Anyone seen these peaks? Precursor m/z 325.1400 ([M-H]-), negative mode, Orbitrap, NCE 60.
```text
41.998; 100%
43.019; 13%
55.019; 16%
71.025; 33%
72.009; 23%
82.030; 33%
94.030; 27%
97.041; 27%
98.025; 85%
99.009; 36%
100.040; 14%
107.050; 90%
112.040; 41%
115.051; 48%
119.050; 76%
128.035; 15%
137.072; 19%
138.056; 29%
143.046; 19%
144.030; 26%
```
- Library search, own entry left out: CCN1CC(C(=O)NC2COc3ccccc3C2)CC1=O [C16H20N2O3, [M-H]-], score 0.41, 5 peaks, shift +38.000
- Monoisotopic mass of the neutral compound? 326.1478
- Elemental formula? C15H22N2O6
- Interpreted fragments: 119.050 C8H7O-; 115.051 C4H7N2O2-; 112.040 C5H6NO2-; 107.050 C7H7O-; 99.009 C4H3O3-; 98.025 C4H4NO2-; 71.025 C2H3N2O-; 41.998 CNO-
- Classification: Organic acids and derivatives > Carboxylic acids and derivatives > Amino acids, peptides, and analogues
- Compound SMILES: CC(NC(=O)C(N)CC(O)C(=O)O)C(O)C12CC1CC=CC2=O
